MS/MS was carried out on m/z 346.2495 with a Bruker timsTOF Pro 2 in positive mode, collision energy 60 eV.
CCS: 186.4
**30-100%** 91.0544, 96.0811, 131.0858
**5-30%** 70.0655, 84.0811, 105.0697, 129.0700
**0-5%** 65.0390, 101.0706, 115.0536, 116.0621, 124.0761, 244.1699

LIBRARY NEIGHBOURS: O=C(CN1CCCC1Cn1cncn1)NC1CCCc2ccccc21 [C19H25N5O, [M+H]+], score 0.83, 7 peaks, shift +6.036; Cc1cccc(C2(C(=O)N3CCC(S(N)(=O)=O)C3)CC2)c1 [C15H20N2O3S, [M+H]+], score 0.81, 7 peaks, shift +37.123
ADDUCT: [M+H]+
NEUTRAL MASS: 345.2416
CANDIDATE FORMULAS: C13H31N9S (-0.3 ppm), C20H31N3O2 (+1.7 ppm), C18H36NO3P (-3.1 ppm), C17H35N3O2S (-8.0 ppm); 15 CHNOPSFCl formulas within 10 ppm
FORMULA: C20H31N3O2
FRAGMENTS: 131.0858 C10H11+; 129.0700 C10H9+; 116.0621 C9H8+; 105.0697 C8H9+; 96.0811 C6H10N+; 91.0544 C7H7+; 84.0811 C5H10N+; 70.0655 C4H8N+
NAME: 3-methyl-N-{1-[(methylcarbamoyl)methyl]piperidin-4-yl}-5-phenylpentanamide
SMILES: CNC(=O)CN1CCC(NC(=O)CC(C)CCc2ccccc2)CC1
